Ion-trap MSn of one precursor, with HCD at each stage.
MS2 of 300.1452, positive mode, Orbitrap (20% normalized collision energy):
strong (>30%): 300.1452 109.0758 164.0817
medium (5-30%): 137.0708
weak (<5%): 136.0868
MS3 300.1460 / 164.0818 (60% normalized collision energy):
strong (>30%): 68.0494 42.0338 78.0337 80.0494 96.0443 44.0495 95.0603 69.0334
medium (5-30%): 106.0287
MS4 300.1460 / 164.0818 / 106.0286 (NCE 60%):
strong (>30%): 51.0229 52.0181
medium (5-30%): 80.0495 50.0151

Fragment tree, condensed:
C15H18N5O2+, minus C7H8N2O gives C8H10N3O+, minus C2H6N2 gives C6H4NO+
adduct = [M+H]+
formula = C15H17N5O2
smiles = Cc1nn(C)cc1CC(=O)Nc1cn(C)nc1-c1ccco1
